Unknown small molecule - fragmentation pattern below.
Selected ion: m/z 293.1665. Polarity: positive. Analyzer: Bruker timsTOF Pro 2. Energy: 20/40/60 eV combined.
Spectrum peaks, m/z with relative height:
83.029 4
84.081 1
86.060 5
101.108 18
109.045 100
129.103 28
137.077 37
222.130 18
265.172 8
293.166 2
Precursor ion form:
[M+H]+
Formula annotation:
C16H21FN2O2
double_bond_equivalents:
7
Substructure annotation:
amide, lactam, benzene ring, aryl fluoride
Structure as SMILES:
CCC(C(=O)N1CCCNC(=O)C1C)c1ccc(F)cc1
